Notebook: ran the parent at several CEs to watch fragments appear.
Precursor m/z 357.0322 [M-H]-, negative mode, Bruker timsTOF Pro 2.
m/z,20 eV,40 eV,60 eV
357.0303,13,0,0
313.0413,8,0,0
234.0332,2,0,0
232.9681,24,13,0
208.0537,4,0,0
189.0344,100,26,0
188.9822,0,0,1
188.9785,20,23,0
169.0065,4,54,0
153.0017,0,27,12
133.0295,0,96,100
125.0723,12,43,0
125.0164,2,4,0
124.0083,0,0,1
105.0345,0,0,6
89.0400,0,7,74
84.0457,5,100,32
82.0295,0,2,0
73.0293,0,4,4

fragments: 232.9681 C8H6ClO4S-; 188.9785 C7H6ClO2S-; 169.0065 C8H6ClO2-; 153.0017 C7H5O2S-; 133.0295 C8H5O2-; 125.0723 C6H9N2O-; 89.0400 C7H5-; 84.0457 C4H6NO-
formula: C14H15ClN2O5S
smiles: CCc1onc(C)c1NS(=O)(=O)c1cc(Cl)cc(C(=O)O)c1C
name: 5-chloro-3-[(5-ethyl-3-methyl-1,2-oxazol-4-yl)sulfamoyl]-2-methylbenzoic acid
